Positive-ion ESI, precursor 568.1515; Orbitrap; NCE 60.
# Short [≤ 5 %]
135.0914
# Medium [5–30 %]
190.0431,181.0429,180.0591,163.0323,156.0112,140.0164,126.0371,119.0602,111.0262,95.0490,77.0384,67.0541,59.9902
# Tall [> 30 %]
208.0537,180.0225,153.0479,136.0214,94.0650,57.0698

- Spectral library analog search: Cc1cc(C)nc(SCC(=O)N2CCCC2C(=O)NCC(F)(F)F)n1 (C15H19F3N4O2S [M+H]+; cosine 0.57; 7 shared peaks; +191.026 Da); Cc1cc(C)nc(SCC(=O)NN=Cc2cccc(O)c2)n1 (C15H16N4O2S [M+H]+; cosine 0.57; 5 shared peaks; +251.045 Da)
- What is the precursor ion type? [M+H]+
- Formula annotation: C23H29N5O8S2
- What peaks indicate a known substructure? 57.0698 = butyl cation
- Based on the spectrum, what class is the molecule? Lactams / Beta lactams
- Best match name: Cefcapene pivoxil
- Enter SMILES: CCC=C(C(=O)NC1C(=O)N2C(C(=O)OCOC(=O)C(C)(C)C)=C(COC(N)=O)CSC12)c1csc(N)n1
